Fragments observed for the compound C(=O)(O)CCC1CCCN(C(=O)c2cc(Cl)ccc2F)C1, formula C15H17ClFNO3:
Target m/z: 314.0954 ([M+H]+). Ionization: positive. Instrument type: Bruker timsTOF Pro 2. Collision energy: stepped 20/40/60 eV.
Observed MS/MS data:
strong (>30%): 156.987 [C7H3ClFO+]
medium (5-30%): 128.991 [C6H3ClF+] 296.085 [C15H16ClFNO2+]
weak (<5%): 108.985 252.059 [C13H12ClFNO+] 314.097 [C15H18ClFNO3+]
